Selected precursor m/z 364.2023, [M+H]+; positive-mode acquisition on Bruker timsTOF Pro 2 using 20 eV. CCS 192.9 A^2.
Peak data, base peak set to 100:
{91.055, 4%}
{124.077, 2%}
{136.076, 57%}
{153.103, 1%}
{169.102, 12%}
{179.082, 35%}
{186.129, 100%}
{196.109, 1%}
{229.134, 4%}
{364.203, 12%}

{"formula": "C22H25N3O2", "fragments": "186.129 C13H16N+, 179.082 C9H11N2O2+, 169.102 C13H13+, 136.076 C8H10NO+, 91.055 C7H7+", "groups": "urea; benzene ring; pyridine; pyrrolidine", "smiles": "c1ccccc1C1=CC2CCC(C1)N2C(=O)NCc1c(C)cc(C)[nH]c1=O"}
